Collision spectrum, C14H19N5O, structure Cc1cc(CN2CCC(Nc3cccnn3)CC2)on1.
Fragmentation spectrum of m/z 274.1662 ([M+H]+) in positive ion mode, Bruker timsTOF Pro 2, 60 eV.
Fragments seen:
148.087 13 C8H10N3+
134.071 5 C7H8N3+
133.064 7
120.056 8 C6H6N3+
108.055 9 C5H6N3+
96.081 8 C6H10N+
96.056 15 C4H6N3+
96.045 100 C5H6NO+
94.066 4 C6H8N+
79.029 5 C4H3N2+
68.050 37 C4H6N+
